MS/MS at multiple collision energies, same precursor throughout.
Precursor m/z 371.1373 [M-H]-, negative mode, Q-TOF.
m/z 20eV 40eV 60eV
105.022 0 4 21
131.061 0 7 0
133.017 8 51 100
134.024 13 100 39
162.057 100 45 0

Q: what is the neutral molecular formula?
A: C18H20N4O5
Q: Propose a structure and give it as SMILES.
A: CCOc1cc(C#N)ccc1OCC(=O)N(C)CC(=O)Nc1cc(C)on1
